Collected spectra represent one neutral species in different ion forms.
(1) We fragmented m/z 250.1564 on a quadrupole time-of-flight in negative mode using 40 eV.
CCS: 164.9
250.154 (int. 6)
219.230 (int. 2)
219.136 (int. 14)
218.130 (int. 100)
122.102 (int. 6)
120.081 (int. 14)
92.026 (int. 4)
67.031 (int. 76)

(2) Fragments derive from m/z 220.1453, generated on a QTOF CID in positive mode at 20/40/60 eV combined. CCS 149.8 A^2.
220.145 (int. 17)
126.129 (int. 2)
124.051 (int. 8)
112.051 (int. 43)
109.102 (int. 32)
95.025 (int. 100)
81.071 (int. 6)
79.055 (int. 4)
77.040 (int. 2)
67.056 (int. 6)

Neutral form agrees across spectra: 251.1637 from 250.1564 as [M-H]-, 251.1642 from 220.1453 as [M+H-CH3OH]+.
{"formula": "C13H21N3O2", "fragments": "from the [M-H]- precursor, 218.130 C12H16N3O-, 120.081 C8H10N-, 92.026 C4H2N3-, 67.031 C3H3N2-", "smiles": "COC1(CNC(=O)c2cc[nH]n2)CCC(C)CC1"}
